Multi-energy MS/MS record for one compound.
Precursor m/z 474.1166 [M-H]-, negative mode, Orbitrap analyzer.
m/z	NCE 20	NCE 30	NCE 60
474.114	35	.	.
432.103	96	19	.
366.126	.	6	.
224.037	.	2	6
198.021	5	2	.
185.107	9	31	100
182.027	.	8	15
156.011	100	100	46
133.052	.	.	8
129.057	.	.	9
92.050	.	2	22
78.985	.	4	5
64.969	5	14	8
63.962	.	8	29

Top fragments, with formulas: 185.107 C12H13N2-; 182.027 C8H8NO2S-; 92.050 C6H6N-; 63.962 O2S-. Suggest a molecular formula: C22H25N3O5S2. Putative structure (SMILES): CC(=O)Nc1ccc(S(=O)(=O)C2CS(=O)(=O)CC2NCCc2c[nH]c3ccccc23)cc1.
